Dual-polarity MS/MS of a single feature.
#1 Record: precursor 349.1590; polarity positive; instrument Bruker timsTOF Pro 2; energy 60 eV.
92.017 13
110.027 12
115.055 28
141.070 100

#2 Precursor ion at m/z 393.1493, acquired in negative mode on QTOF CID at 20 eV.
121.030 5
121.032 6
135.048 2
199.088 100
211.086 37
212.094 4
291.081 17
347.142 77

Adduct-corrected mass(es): 348.1517 from 349.1590 as [M+H]+; 348.1511 from 393.1493 as [M+HCOO]-.
{"formula": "C18H24N2O3S", "fragments": "from the [M+H]+ precursor, 141.070 C11H9+; 110.027 C2H8NO2S+; 92.017 C2H6NOS+", "smiles": "CC(C)(C)S(=O)(=O)CCNC(=O)NCc1ccc2ccccc2c1"}
